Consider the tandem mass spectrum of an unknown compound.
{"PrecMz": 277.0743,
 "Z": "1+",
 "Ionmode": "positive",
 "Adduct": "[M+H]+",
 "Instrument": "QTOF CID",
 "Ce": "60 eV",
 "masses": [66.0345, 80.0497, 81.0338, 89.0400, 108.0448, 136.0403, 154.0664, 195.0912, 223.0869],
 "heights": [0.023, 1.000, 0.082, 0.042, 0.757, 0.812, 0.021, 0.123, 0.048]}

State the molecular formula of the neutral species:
C14H13ClN2O2
Any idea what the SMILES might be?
Cc1ccc(C(=O)Nc2cccc(C)c2Cl)c(=O)[nH]1
